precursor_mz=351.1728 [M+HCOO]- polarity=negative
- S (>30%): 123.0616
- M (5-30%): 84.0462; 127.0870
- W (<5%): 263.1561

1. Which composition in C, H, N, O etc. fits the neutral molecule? C17H23FN2O2
2. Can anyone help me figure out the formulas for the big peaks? 127.0870 C6H11N2O-; 123.0616 C8H8F-; 84.0462 C4H6NO-
3. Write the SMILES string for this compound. CC(=O)N1CCC(C)(C(=O)NCCc2ccc(F)cc2C)C1
4. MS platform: Bruker timsTOF Pro 2
5. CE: 60 eV
6. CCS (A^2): 185.0
